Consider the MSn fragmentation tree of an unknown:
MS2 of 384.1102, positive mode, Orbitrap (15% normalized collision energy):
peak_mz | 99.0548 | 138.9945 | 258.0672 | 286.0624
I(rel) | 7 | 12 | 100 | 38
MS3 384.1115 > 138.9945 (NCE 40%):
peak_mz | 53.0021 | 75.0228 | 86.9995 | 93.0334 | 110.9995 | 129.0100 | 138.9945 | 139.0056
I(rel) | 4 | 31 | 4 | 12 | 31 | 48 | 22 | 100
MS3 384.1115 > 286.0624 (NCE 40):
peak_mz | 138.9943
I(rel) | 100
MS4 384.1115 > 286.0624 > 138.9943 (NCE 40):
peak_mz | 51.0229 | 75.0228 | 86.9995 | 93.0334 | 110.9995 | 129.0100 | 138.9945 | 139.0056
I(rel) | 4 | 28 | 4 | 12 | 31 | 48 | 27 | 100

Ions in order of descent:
C20H19ClN3O3+ -(C13H15N3O2)-> C7H4ClO+
C20H19ClN3O3+ -(C4H6N2O)-> C16H13ClNO2+ -(C9H9NO)-> C7H4ClO+
Which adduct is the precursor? [M+H]+. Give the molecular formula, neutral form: C20H18ClN3O3. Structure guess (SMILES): Cc1cc(NC(=O)C(Cc2ccccc2)NC(=O)c2ccccc2Cl)no1.
